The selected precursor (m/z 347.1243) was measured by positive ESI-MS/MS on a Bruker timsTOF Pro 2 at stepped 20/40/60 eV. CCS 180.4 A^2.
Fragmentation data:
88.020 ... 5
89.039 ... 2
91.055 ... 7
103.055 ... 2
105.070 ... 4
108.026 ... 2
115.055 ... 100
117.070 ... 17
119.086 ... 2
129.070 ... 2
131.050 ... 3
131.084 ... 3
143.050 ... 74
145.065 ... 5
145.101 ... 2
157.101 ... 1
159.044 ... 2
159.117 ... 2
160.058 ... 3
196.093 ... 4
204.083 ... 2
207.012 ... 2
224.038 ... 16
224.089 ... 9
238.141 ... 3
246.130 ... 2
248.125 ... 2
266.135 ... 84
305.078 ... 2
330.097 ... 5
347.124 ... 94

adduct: [M+H]+
neutral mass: 346.1163
precursor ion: C15H21F2N2O3S+
fragments: 266.135 C15H18F2NO+; 224.038 C10H10NO3S+; 143.050 C10H7O+; 117.070 C9H9+; 115.055 C9H7+
formula: C15H20F2N2O3S
groups: amide, sulfonamide, benzene ring
smiles: CCCN(CC(F)F)C(=O)c1cc2c(c(S(N)(=O)=O)c1)CCC2
